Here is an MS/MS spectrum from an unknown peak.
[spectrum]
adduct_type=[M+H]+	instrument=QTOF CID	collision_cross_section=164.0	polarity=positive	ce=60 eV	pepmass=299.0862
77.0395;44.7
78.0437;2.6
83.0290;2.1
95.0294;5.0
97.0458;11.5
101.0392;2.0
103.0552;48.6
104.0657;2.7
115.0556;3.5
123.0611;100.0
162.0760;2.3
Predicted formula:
C13H15FN2O3S
Chemical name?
N-(3,4-dimethyl-1,2-oxazol-5-yl)-1-(2-fluoro-4-methylphenyl)methanesulfonamide
What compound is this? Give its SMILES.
Cc1ccc(CS(=O)(=O)Nc2onc(C)c2C)c(F)c1
